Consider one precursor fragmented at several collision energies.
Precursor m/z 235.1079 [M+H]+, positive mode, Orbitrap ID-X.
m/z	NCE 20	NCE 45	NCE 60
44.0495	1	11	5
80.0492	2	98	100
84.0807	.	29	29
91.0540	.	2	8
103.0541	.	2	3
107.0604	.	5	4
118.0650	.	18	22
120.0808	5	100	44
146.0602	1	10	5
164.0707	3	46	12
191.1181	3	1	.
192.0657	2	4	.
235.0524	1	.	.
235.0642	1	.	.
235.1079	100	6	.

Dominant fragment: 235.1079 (C12H15N2O3+) at low energy, 80.0492 (C5H6N+) at high energy.
Main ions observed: 164.0707 C9H10NO2+, 146.0602 C9H8NO+, 120.0808 C8H10N+, 118.0650 C8H8N+, 84.0807 C5H10N+, 80.0492 C5H6N+, 44.0495 C2H6N+. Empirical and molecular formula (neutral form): C12H14N2O3. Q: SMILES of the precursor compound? CCN1C(=O)CC(C(=O)O)C1c1cccnc1.
